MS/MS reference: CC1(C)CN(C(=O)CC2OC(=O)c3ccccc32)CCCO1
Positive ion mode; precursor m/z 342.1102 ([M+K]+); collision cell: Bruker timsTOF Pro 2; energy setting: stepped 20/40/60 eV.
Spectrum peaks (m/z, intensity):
<masses>77.039 95.050 125.988 139.076 141.011 169.007 186.033 198.033 324.100 342.110</masses>
<heights>9 25 12 20 19 100 3 3 44 3</heights>
<ion>"C6H5+" "C6H7O+" "" "C8H11O2+" "" "C9H6KO+" "C9H9KNO+" "C10H9KNO+" "C17H19KNO3+" "C17H21KNO4+"</ion>
